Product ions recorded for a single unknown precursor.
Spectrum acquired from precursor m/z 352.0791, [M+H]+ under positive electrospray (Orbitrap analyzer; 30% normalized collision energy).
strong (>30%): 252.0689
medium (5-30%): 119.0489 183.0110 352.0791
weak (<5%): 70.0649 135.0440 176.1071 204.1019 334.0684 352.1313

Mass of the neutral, [M+H]+ basis: 352.0791 - 1.0073 = 351.0718 Da
Exam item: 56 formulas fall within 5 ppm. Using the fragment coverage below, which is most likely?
C12H18FN3O4S2 -1.3 ppm, 100%
C15H17N3O3S2 +2.0 ppm, 100%
C10H12F3N7O2S -2.0 ppm, 98%
C14H19ClFNO4S +3.1 ppm, 100%
C13H19FNO5PS +3.6 ppm, 100%
Parsimony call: C15H17N3O3S2 (+2.0 ppm, RDBE 9) beats C12H18FN3O4S2, which covers the fragments equally but needs more heteroatom kinds.
Given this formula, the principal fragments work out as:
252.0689 C12H14NO3S+, loss of C3H4N2S
183.0110 C8H7O3S+, loss of C7H11N3S
119.0489 C8H7O+, loss of C7H11N3O2S2
Annotated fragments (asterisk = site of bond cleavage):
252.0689 *C(=O)c1ccc(C)c(S(=O)(=O)N2CCCC2)c1
183.0110 *C(=O)c1ccc(C)c(S(*)(=O)=O)c1
119.0489 *C(=O)c1ccc(C)c(*)c1
Correct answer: n1ccsc1NC(=O)c1ccc(C)c(S(=O)(=O)N2CCCC2)c1 with formula C15H17N3O3S2
